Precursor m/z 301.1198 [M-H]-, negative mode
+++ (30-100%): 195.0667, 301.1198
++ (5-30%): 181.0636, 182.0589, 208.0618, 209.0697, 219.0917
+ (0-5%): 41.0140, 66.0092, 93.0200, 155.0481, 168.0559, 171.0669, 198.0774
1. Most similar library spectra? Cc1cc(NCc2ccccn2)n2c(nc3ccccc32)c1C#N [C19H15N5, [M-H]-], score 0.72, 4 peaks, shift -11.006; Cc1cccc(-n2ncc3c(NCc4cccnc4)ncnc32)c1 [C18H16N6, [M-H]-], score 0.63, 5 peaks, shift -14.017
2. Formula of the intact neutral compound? C17H14N6
3. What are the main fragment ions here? 209.0697 C11H7N5-; 208.0618 C11H6N5-; 195.0667 C11H7N4-
4. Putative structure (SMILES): c1ccc(CNc2cc(-c3ccccc3)nc3ncnn23)cn1
5. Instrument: Orbitrap ID-X
6. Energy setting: NCE 45
